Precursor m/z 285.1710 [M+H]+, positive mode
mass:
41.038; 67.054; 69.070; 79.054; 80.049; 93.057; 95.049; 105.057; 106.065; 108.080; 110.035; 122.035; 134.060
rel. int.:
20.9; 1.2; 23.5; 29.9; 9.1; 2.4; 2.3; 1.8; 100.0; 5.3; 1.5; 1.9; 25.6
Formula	C16H20N4O
Smiles	CC(C1CC1)n1cc(NC(=O)c2cc[nH]c2C2CC2)cn1
Instrument	Orbitrap ID-X
Collision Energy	NCE 60%
